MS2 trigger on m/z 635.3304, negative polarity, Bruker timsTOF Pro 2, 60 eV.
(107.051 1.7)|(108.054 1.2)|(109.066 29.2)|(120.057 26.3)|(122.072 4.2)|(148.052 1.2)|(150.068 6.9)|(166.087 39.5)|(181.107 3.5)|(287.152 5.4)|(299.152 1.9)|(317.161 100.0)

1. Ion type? [2M-H]-
2. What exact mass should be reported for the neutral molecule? 318.1692
3. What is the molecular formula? C16H22N4O3
4. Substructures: amide; furan
5. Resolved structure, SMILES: CCc1cc(C)c(C(=O)N(C)CC2OCCC2c2ncn[nH]2)o1
6. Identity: 5-ethyl-N,3-dimethyl-N-{[(2S,3S)-3-(1H-1,2,4-triazol-5-yl)oxolan-2-yl]methyl}furan-2-carboxamide
